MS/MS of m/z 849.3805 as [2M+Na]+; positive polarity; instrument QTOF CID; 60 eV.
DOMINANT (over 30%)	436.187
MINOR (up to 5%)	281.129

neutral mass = 413.1951
formula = C22H27N3O5
precursor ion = C44H54N6NaO10+
smiles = CCOc1ccccc1C(=O)N1CCC(NC(=O)CN(C)C(=O)c2ccco2)CC1
name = N-[1-(2-ethoxybenzoyl)piperidin-4-yl]-2-[1-(furan-2-yl)-N-methylformamido]acetamide
